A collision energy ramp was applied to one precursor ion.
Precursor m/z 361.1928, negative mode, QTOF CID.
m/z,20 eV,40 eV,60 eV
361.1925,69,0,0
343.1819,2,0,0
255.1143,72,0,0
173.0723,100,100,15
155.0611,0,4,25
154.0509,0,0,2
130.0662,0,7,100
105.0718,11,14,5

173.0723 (C10H9N2O-) rules the low-energy spectrum, and 130.0662 (C9H8N-) rules the high-energy one.
ADDUCT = [M-H]-
FRAGMENTS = 255.1143 C15H15N2O2-; 173.0723 C10H9N2O-; 155.0611 C10H7N2-; 130.0662 C9H8N-; 105.0718 C8H9-
FORMULA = C23H26N2O2
SMILES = Cc1cccc(CC2(O)CCN(C(=O)c3cc4ccc(C)cc4[nH]3)CC2)c1
